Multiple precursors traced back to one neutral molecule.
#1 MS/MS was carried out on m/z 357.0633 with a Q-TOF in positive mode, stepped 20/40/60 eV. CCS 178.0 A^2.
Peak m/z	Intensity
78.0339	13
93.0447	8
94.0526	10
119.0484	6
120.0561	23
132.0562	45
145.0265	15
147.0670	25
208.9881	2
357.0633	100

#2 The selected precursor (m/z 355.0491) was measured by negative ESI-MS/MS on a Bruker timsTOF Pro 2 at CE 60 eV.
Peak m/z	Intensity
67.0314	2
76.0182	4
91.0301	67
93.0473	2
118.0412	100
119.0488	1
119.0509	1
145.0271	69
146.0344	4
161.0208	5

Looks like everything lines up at 356.0560 from 357.0633 as [M+H]+, 356.0564 from 355.0491 as [M-H]- neutral.
So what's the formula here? C14H11F3N4O2S
Which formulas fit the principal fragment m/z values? from the [M-H]- precursor, 145.0271 C7H4F3-, 118.0412 C6H4N3-
Please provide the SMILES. O=S(=O)(NCc1nnc2ccccn12)c1ccc(C(F)(F)F)cc1
